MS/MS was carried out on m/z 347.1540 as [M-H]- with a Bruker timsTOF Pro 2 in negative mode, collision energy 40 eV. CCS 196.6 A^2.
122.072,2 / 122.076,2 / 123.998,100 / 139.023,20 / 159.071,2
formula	C17H24N4O2S
smiles	CCc1nc(C2CC(O)CN2CCOc2ccc(SC)cc2)n[nH]1
name	(3R,5S)-5-(5-ethyl-1H-1,2,4-triazol-3-yl)-1-{2-[4-(methylsulfanyl)phenoxy]ethyl}pyrrolidin-3-ol
